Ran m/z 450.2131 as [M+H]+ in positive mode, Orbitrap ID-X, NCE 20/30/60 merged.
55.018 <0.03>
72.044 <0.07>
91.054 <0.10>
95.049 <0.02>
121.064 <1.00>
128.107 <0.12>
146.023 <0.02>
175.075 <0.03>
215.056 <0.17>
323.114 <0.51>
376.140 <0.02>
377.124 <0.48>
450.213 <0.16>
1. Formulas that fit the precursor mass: C15H37FN5O3PS2 (-0.3 ppm), C24H27N5O4 (-1.1 ppm), C17H38ClFN3O3PS (+3.2 ppm); 71 CHNOPSFCl formulas within 5 ppm
2. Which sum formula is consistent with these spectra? C24H27N5O4
3. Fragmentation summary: 377.124 C20H17N4O4+; 323.114 C17H15N4O3+; 215.056 C10H7N4O2+; 128.107 C7H14NO+; 121.064 C8H9O+; 91.054 C7H7+; 72.044 C3H6NO+; 55.018 C3H3O+
4. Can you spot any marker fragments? 91.054 = benzyl/tropylium
5. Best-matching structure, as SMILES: CCC(C)NC(=O)CCn1c(=O)c2ccccc2n2c(=O)n(Cc3cccc(OC)c3)nc12
